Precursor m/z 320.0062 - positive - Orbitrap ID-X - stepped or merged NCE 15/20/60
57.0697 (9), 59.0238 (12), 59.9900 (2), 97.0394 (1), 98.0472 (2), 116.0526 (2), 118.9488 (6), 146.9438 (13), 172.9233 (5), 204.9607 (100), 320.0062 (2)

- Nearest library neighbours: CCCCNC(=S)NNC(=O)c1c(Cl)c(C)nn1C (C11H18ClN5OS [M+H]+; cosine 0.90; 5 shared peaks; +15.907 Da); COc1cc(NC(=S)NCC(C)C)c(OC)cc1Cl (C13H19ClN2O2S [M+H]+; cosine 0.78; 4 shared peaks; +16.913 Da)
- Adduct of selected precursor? [M+H]+
- Anyone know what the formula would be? C10H14BrN3O2S
- Can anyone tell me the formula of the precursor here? C10H15BrN3O2S+
- Molecular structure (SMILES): CC(C)CNC(=S)NNC(=O)c1ccc(Br)o1
- Which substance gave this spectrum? 2-(5-bromo-2-furoyl)-N-isobutylhydrazinecarbothioamide
